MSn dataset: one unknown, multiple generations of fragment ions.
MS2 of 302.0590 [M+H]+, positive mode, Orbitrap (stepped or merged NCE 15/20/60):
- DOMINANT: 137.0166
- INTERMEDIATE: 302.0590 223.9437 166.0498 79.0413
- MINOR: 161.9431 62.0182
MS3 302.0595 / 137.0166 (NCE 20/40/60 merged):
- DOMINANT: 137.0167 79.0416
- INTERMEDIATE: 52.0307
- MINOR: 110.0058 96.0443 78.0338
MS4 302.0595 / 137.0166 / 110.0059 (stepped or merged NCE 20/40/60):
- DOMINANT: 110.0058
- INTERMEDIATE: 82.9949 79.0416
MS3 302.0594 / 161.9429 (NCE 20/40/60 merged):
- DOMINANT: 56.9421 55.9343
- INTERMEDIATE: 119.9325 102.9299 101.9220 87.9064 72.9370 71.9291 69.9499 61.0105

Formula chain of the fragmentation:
C14H12N3O3S+, minus C8H7NO3 gives C6H5N2S+, minus CHN gives C5H4NS+
Formula: C14H11N3O3S
Smiles: O=C(NC(=S)Nc1cccnc1)c1ccc2c(c1)OCO2
